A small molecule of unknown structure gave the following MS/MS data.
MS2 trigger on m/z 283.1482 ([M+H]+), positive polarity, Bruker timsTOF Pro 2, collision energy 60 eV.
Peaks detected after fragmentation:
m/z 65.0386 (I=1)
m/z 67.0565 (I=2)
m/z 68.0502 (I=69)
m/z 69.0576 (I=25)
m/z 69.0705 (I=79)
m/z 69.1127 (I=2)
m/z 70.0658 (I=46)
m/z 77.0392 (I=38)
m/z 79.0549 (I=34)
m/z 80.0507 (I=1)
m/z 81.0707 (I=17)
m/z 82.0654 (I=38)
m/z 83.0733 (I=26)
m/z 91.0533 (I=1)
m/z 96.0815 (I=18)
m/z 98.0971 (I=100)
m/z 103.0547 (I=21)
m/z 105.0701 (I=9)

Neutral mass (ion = [M+H]+): 283.1482 - 1.0073 = 282.1409 Da.
Against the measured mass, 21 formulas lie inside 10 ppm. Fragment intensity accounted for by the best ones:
C12H16F2N6 +1.7 ppm, 99%
C14H22N2O2S +2.6 ppm, 99%
C7H19FN8OS +8.0 ppm, 99%
The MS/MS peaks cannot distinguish C14H22N2O2S from C12H16F2N6. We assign C14H22N2O2S (+2.6 ppm error, RDBE 5).
Subformula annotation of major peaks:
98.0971 C6H12N+, loss of C8H11NO2S
82.0654 C5H8N+, loss of C9H15NO2S
79.0549 C6H7+, loss of C8H16N2O2S
77.0392 C6H5+, loss of C8H18N2O2S; phenyl
70.0658 C4H8N+, loss of C10H15NO2S
69.0705 C5H9+, loss of C9H14N2O2S
68.0502 C4H6N+, loss of C10H17NO2S
Fragment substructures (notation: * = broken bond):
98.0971 *C1CCNCC1C
82.0654 *C1CCNCC1*
79.0549 *c1ccccc1*
77.0392 *c1ccccc1*
Assigned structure CCc1ccccc1S(=O)(=O)NC1CCNCC1C; molecular formula C14H22N2O2S.
